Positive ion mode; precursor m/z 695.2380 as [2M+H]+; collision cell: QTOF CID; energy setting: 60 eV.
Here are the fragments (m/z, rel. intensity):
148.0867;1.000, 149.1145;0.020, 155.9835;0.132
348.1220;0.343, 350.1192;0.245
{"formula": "C16H18ClN5O2", "precursor_ion": "C32H37Cl2N10O4+", "fragments": "348.1220 C16H19ClN5O2+; 148.0867 C8H10N3+", "rdbe": "10", "smiles": "CCOc1ncc(C(=O)N2CCCC2c2ccc(N)nn2)cc1Cl"}
